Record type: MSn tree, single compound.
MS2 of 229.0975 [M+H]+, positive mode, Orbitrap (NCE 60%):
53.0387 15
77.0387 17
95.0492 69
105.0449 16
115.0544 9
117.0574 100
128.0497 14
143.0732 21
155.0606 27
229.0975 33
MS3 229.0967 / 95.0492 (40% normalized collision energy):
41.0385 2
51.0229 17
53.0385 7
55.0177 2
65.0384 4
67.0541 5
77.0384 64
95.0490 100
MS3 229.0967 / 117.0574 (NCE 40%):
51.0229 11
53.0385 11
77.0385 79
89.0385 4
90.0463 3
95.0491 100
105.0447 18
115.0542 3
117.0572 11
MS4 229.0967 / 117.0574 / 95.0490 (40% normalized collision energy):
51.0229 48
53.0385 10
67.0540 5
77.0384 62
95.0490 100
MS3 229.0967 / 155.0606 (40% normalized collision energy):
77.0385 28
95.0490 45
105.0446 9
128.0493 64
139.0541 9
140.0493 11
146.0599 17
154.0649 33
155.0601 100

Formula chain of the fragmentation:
C13H13N2O2+, minus C3H6O2 gives C10H7N2+
Q: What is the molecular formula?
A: C13H12N2O2
Q: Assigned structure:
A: O=C(O)c1nn(-c2ccccc2)c2c1CCC2
